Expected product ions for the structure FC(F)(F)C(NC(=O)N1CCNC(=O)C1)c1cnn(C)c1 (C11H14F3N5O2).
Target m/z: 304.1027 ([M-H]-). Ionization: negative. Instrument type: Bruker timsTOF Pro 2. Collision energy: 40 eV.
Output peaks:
mass	Intensity	label
184.033	999	C7H4F2N3O-
175.062	41	C8H7N4O-
169.009	36
166.042	125	C7H5FN3O-
164.026	38	C7H3FN3O-
157.022	47
149.003	43
146.036	96	C7H4N3O-
116.025	35	C6H2N3-
99.057	151	C4H7N2O-
97.041	295	C4H5N2O-
68.996	126	CF3-
